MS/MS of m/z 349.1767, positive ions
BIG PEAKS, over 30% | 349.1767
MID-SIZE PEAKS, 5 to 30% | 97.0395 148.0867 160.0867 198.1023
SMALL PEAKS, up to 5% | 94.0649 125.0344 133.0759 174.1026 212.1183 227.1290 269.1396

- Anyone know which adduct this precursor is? [M+H]+
- Which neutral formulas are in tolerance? C18H30ClFOS (+1.2 ppm), C19H20N6O (-1.3 ppm), C16H29O6P (-2.2 ppm), C16H29FN2OS2 (-3.2 ppm), C21H29ClS (+4.5 ppm); 26 CHNOPSFCl formulas within 5 ppm
- What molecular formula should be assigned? C19H20N6O
- Identify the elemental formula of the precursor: C19H21N6O+
- Product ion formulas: 198.1023 C12H12N3+, 160.0867 C9H10N3+, 148.0867 C8H10N3+, 94.0649 C6H8N+
- Please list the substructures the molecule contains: amide; benzene ring; pyrrolidine; imidazole
- What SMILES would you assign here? Cn1c(N2CC3CN(C(=O)c4cnccn4)CC3C2)nc2ccccc21
- Instrument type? Orbitrap ID-X
- Energy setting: stepped or merged NCE 20/60
